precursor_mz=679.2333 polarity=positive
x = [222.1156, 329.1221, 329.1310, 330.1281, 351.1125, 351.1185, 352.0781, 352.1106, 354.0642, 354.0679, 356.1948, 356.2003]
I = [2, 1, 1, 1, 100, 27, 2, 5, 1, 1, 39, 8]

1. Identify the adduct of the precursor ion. [2M+Na]+
2. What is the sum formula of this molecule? C18H17FN2O3
3. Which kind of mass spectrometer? Bruker timsTOF Pro 2
4. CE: 20 eV
5. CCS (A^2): 256.6
